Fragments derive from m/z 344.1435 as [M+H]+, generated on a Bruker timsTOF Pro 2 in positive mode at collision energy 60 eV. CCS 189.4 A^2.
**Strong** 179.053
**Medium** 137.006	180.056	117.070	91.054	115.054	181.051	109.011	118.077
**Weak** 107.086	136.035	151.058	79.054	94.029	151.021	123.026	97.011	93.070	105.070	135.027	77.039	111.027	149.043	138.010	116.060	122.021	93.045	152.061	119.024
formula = C18H21N3O2S
fragments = 179.053 C10H11OS+, 137.006 C7H5OS+, 109.011 C6H5S+
smiles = CC1CCc2sc(C(=O)Nc3ccnc(C(=O)N(C)C)c3)cc2C1
